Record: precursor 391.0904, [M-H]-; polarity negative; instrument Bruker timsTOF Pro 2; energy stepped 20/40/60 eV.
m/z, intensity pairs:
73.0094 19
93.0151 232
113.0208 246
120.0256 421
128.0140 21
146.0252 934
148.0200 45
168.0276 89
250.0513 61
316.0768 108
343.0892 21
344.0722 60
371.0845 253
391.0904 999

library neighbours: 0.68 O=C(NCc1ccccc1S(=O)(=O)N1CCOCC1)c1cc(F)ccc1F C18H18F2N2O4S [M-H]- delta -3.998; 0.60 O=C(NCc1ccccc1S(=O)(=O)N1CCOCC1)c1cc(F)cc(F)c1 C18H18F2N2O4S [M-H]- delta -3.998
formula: C22H14F2N2O3
fragments: 371.0845 C22H12FN2O3-, 250.0513 C15H8NO3-, 168.0276 C8H4F2NO-, 148.0200 C8H3FNO-, 146.0252 C8H4NO2-, 120.0256 C7H3FN-, 113.0208 C6H3F2-, 93.0151 C6H2F-
smiles: O=C(NCc1cc(F)ccc1F)c1cccc(N2C(=O)c3ccccc3C2=O)c1
